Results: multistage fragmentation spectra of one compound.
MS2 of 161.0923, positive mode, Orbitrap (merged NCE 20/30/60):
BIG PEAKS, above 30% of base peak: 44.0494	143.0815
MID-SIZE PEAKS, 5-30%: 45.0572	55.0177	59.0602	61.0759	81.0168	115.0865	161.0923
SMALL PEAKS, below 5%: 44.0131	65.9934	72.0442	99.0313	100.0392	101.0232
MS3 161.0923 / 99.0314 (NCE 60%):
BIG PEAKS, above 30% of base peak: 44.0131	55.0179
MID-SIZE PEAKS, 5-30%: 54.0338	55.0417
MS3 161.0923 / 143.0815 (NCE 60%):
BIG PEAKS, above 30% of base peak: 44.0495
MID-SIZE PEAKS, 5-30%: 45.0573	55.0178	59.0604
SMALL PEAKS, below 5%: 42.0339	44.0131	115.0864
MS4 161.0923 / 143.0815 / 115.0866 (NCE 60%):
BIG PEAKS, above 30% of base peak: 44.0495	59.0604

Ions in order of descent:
C6H13N2O3+, minus C2H8NO gives C4H5NO2+
C6H13N2O3+, minus H2O gives C6H11N2O2+, minus CO gives C5H11N2O+
adduct: [M+H]+
formula: C6H12N2O3
name: Daminozide
smiles: CN(C)NC(=O)CCC(=O)O
